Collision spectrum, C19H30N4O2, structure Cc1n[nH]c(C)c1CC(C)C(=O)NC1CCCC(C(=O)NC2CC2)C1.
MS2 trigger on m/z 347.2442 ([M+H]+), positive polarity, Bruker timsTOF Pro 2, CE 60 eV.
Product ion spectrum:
81.0705/4 = C6H9+
109.0766/100 = C6H9N2+
126.0919/8 = C7H12NO+
137.1081/5 = C8H13N2+
165.1024/4 = C9H13N2O+
Collision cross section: 183.2
